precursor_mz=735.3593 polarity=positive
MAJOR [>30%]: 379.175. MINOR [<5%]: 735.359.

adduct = [2M+Na]+
neutral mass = 356.1848
formula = C19H24N4O3
fragments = 379.175 C19H24N4NaO3+
rdbe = 10
instrument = Bruker timsTOF Pro 2
collision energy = 20 eV
ccs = 265.2
